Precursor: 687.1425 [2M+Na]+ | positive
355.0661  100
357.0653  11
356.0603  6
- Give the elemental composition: C15H16N4OS2
- Instrument: Bruker timsTOF Pro 2
- CE: 40 eV
- Collision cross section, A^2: 247.1
